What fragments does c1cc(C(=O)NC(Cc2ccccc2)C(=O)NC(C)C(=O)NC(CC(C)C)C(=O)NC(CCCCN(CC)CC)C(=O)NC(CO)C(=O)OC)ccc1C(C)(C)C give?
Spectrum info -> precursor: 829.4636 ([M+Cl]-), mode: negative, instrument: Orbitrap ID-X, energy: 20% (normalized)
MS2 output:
{"data": [[365.255,0.11],[763.475,0.70],[775.474,0.12],[793.485,1.00]]}
